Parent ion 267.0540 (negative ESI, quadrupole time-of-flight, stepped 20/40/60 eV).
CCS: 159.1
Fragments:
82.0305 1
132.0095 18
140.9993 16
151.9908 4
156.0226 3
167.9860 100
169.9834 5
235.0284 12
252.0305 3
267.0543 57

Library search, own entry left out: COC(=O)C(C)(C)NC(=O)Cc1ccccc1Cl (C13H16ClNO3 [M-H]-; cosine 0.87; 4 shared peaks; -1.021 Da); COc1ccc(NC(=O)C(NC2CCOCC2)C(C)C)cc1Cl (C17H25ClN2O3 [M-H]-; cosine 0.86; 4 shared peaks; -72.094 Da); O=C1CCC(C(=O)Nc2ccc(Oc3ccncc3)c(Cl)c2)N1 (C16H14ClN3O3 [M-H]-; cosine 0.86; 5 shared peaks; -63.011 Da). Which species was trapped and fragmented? [M-H]-. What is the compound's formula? C12H13ClN2O3. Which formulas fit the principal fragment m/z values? 235.0284 C11H8ClN2O2-, 167.9860 C7H3ClNO2-, 132.0095 C7H2NO2-. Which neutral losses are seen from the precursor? CH4O (methanol) to 235.0284. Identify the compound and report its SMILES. COc1ccc(Cl)cc1NC(=O)C1CCC(=O)N1.
